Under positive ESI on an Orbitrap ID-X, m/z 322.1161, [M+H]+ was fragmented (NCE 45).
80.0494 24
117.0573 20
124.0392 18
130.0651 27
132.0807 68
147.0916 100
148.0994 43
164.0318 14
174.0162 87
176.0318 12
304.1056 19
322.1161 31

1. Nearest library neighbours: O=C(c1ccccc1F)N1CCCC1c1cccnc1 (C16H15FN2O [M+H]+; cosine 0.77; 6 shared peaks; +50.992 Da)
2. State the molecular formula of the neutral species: C16H14F3N3O
3. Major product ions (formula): 304.1056 C16H13F3N3+; 174.0162 C7H3F3NO+; 148.0994 C9H12N2+; 147.0916 C9H11N2+; 132.0807 C9H10N+; 130.0651 C9H8N+; 117.0573 C8H7N+; 80.0494 C5H6N+
4. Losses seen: H2O (water) to 304.1056
5. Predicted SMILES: O=C(c1ccc(C(F)(F)F)nc1)N1CCCC1c1cccnc1
